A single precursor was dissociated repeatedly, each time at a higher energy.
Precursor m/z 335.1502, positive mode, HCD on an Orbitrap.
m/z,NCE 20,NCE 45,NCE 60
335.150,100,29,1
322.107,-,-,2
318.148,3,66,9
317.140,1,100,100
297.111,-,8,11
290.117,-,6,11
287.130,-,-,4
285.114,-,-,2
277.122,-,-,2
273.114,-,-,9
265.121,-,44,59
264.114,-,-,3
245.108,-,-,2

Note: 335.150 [C19H19N4O2+] is the top peak at low CE, replaced by 317.140 [C19H17N4O+] once the energy is high.
{"adduct": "[M+H]+", "formula": "C19H18N4O2", "class": "Indanes", "smiles": "OCCn1cc(-c2ccc3c(c2)CCC3=NO)c(-c2ccncc2)n1"}
